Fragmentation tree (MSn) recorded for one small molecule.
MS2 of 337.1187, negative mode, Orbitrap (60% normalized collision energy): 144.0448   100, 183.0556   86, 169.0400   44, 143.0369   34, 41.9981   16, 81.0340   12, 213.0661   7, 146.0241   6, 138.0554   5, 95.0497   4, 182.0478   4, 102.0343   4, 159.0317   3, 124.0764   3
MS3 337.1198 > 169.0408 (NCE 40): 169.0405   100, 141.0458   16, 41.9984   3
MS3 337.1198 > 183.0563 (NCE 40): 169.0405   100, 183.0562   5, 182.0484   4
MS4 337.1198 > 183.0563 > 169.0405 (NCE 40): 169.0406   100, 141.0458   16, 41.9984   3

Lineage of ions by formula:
C19H17N2O4- -(C9H12O3)-> C10H5N2O-
C19H17N2O4- -(C8H10O3)-> C11H7N2O- -(CH2)-> C10H5N2O-
Give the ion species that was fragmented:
[M-H]-
Molecular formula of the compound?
C19H18N2O4
Q: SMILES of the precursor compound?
Cc1ccc(C2COCCN2C(=O)c2c[nH]c(=O)c3ccccc23)o1
